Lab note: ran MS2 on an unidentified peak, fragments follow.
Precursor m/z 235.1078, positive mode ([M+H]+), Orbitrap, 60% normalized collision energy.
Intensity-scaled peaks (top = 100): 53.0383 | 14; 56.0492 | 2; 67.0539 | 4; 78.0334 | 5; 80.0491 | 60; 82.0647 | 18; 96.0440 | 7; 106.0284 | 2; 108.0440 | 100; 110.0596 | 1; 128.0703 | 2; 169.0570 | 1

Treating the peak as [M+H]+ leaves a neutral of 235.1078 - 1.0073 = 234.1005 Da.
Even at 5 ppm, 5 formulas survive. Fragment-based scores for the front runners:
C12H14N2O3 +0.3 ppm, 99%
C7H15ClN6O +4.0 ppm, 49%
C9H15FN2O4 -4.5 ppm, 50%
C6H15N6O2P +4.8 ppm, 98%
On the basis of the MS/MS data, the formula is C12H14N2O3 (+0.3 ppm; 7 rings and double bonds).
Which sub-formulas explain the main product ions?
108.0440 C6H6NO+, loss of C6H9NO2
96.0440 C5H6NO+, loss of C7H9NO2
82.0647 C5H8N+, loss of C7H7NO3
80.0491 C5H6N+, loss of C7H9NO3
78.0334 C5H4N+, loss of C7H11NO3
67.0539 C5H7+, loss of C7H8N2O3
53.0383 C4H5+, loss of C8H10N2O3
Explained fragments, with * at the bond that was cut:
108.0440 *C(=O)c1cccnc1
82.0647 *C1CCN(*)CC1
80.0491 *c1cccnc1
78.0334 *c1cccnc1
So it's O=C(O)C1CCN(C(=O)c2cccnc2)CC1, which fits C12H14N2O3.
